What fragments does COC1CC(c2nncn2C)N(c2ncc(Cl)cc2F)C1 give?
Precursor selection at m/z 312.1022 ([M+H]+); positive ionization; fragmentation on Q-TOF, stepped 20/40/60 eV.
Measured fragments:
mz;I(rel) %;Ion
84.056;6;C3H6N3+
129.986;4;C5H2ClFN+
135.048;13;
142.053;5;
161.051;4;C9H6FN2+
162.059;30;C9H7FN2+
169.009;3;
170.017;14;C8H6ClFN+
171.014;3;C7H5ClFN2+
197.028;100;C9H7ClFN2+
229.055;83;C10H11ClFN2O+
312.102;7;C13H16ClFN5O+
CCS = 167.9
